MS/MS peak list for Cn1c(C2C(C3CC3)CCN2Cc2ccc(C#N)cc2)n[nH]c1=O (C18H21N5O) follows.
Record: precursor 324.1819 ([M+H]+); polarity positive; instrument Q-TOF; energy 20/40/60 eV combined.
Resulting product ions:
peakList = [(89.0392, 9, "C7H5+"), (116.0501, 72, "C8H6N+"), (225.1393, 100, "C15H17N2+"), (324.1829, 6, "C18H22N5O+")]
